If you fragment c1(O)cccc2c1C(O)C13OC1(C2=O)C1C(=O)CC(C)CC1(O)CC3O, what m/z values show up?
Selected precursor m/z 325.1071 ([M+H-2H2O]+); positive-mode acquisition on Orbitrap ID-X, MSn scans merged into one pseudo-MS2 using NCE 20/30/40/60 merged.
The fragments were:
# major (over 30%)
69.0333 239.0705 261.0911 279.1019 307.0968
# moderate (5 to 30%)
165.0701 211.0755 325.1076
